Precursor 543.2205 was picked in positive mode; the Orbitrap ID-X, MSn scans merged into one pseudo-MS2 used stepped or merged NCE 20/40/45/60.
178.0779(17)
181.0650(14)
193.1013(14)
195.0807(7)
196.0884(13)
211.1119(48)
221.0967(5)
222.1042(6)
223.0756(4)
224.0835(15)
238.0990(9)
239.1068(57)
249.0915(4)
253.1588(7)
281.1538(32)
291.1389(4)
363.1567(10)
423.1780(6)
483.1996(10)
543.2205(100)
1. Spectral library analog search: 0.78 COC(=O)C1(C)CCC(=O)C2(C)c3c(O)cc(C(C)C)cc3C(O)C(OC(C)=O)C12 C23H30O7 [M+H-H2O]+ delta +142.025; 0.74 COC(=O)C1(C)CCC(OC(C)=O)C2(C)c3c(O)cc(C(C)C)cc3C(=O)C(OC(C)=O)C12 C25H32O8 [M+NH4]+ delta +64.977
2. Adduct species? [M+Na]+
3. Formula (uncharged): C27H36O10
4. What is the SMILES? COC(=O)C1(C)C(OC(C)=O)CC(OC(C)=O)C2(C)c3c(O)cc(C(C)C)cc3C(O)C(OC(C)=O)C12
